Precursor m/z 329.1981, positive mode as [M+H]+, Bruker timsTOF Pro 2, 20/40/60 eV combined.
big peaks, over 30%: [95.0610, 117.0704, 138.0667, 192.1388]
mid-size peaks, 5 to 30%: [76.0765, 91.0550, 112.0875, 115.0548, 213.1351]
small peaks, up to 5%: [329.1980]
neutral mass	328.1899
formula	C18H24N4O2
groups	alcohol, urea, benzene ring, imidazole
smiles	Cn1ccnc1CNC(=O)N(CCCO)C1CCc2ccccc21
